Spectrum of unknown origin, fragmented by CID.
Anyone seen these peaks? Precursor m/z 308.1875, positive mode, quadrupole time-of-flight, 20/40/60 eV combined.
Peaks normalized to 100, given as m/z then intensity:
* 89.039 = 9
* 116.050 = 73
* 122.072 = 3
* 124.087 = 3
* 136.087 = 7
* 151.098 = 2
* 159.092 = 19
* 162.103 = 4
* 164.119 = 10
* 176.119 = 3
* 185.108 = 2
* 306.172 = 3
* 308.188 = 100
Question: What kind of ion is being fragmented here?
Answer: [M+H]+
Question: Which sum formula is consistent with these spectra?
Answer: C18H21N5
Question: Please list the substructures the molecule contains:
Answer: tertiary amine, nitrile, benzene ring, piperidine
Question: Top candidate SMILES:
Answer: c1cc(C#N)cc(CN2CCCC(c3nncn3C3CC3)C2)c1
